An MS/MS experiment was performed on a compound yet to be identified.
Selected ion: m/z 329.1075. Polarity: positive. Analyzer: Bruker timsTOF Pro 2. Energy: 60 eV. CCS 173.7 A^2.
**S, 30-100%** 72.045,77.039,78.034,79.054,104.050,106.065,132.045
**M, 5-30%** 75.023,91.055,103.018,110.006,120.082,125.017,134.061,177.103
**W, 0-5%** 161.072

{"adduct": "[M+H]+", "neutral_mass": "328.0994", "precursor_ion": "C16H17N4O2S+", "fragments": "106.065 C7H8N+; 104.050 C7H6N+; 77.039 C6H5+", "diagnostic_ions": "77.039 = phenyl", "formula": "C16H16N4O2S", "rdbe": "11", "groups": "amide; aniline nitrogen; benzene ring; thiophene", "smiles": "CN(C)C(=O)c1cccc(NCc2nc(-c3cccs3)no2)c1"}
